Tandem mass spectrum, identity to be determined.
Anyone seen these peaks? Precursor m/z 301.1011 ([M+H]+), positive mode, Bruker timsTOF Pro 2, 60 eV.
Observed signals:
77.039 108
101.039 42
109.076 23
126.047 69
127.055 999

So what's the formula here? C16H16N2O2S. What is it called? 3,4,5-trimethyl-1-(naphthalene-2-sulfonyl)-1H-pyrazole. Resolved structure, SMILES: Cc1nn(S(=O)(=O)c2ccc3ccccc3c2)c(C)c1C.
